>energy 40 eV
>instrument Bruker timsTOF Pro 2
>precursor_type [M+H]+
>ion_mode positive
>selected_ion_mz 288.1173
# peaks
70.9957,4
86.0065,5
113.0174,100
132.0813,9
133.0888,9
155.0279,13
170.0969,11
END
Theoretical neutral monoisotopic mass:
287.1092
Proposed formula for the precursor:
C15H18N3OS+
Assign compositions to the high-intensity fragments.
155.0279 C6H7N2OS+, 133.0888 C9H11N+, 132.0813 C9H10N+, 113.0174 C4H5N2S+, 86.0065 C3H4NS+
Determine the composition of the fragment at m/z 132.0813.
C9H10N+
Which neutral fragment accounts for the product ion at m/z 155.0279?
C9H11N
Write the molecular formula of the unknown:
C15H17N3OS
Degree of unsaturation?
9
Present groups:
amide; aniline nitrogen; benzene ring; thiazole
Give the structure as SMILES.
CC(=O)Nc1nc(CN2CCCc3ccccc32)cs1
